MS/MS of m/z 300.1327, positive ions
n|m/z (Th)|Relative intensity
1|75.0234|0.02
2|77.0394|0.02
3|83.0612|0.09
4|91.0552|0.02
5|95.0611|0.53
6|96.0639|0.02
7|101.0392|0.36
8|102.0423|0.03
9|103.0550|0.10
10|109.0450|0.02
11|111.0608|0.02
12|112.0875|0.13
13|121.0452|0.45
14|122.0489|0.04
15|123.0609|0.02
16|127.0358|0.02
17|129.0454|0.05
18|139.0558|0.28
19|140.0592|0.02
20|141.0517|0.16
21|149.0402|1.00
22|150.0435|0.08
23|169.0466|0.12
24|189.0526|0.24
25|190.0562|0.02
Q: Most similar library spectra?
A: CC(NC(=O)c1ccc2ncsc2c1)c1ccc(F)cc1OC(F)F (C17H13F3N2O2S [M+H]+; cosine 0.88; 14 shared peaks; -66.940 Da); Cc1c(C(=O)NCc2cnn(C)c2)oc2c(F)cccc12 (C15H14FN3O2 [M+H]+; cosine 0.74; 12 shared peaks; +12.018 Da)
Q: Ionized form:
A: [M+H]+
Q: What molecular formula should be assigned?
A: C14H16F3N3O
Q: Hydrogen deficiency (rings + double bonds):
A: 7
Q: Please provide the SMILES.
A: CC(NCc1ccnn1C)c1ccc(F)cc1OC(F)F
Q: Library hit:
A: {1-[2-(difluoromethoxy)-4-fluorophenyl]ethyl}[(1-methyl-1H-pyrazol-5-yl)methyl]amine
Q: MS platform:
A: Bruker timsTOF Pro 2
Q: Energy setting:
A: 40 eV
Q: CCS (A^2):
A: 164.5
